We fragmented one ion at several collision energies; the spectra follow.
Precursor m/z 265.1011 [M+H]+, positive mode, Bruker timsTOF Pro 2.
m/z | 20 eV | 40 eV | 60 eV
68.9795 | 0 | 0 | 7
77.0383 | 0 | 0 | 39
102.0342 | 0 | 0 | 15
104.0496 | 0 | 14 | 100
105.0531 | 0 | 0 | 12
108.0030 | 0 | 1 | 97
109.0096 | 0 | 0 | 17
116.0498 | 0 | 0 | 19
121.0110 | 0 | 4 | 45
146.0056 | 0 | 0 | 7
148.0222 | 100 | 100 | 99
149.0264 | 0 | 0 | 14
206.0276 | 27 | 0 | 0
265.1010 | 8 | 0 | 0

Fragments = 206.0276 C10H8NO2S+; 148.0222 C8H6NS+; 77.0383 C6H5+
Formula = C13H16N2O2S
Smiles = CC(C)NC(=O)COCc1nc2ccccc2s1
